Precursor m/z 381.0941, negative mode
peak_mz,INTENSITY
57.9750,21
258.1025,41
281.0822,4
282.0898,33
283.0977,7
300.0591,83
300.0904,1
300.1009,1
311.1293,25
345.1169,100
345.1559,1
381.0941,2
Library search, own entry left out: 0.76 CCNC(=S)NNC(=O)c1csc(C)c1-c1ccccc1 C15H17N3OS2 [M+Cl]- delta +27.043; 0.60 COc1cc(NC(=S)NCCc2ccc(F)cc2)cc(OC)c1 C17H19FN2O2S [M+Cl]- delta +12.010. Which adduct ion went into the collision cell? [M+Cl]-. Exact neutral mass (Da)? 346.1252. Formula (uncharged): C20H18N4S. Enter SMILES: CCNC(=S)Nc1ccc(-c2nccc3c2[nH]c2ccccc23)cc1. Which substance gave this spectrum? N-[4-(9H-beta-carbolin-1-yl)phenyl]-N'-ethylthiourea. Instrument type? Orbitrap ID-X. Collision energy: NCE 15/20/60 merged.
